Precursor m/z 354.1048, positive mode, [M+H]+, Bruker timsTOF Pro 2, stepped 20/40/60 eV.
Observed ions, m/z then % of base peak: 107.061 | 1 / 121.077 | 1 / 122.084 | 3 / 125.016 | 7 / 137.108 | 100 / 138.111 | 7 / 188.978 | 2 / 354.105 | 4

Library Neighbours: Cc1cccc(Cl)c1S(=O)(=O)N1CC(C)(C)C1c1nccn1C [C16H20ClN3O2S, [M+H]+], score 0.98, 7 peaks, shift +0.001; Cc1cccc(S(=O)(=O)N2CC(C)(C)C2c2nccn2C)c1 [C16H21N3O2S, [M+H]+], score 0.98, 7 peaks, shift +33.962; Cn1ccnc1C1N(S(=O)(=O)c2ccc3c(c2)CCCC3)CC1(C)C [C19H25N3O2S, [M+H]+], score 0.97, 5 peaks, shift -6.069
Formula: C16H20ClN3O2S
Fragments: 137.108 C8H13N2+
Smiles: Cc1ccc(S(=O)(=O)N2CC(C)(C)C2c2nccn2C)cc1Cl
